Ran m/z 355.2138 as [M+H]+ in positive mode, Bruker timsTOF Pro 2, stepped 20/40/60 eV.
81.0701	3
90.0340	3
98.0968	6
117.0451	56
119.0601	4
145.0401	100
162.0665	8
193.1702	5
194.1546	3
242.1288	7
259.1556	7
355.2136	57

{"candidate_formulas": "C20H26N4O2 (+2.7 ppm), C17H30ClF3N2 (+4.4 ppm), C12H31ClN8S (-4.4 ppm); 37 CHNOPSFCl formulas within 10 ppm", "formula": "C20H26N4O2", "smiles": "CC1(CC(=O)NC2CCCCC2NC(=O)c2cnc3cc[nH]c3c2)CC1"}
